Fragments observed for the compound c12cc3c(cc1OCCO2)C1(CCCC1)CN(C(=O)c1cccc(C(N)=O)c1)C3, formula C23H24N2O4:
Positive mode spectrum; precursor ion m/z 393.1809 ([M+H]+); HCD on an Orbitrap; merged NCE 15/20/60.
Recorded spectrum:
149.0593 999 C9H9O2+
393.1807 589 C23H25N2O4+
148.0389 456 C8H6NO2+
92.0491 108 C6H6N+
120.0440 76 C7H6NO+
121.0644 68 C8H9O+
138.0546 61
123.0437 48 C7H7O2+
91.0539 47 C7H7+
93.0695 42 C7H9+
187.0749 41 C12H11O2+
229.1221 39 C15H17O2+
95.0488 33 C6H7O+
103.0175 24 C7H3O+
105.0331 24 C7H5O+
103.0538 21 C8H7+
